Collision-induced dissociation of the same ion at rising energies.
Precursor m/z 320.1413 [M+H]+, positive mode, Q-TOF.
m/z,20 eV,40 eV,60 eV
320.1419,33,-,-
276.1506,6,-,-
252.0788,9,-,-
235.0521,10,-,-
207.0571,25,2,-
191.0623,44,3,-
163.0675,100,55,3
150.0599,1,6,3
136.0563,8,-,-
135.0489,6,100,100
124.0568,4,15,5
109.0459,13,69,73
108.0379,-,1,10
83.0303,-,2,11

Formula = C16H18FN3O3
Smiles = c1cc(Cc2noc(=O)n2CC(=O)NCC2CCC2)ccc1F
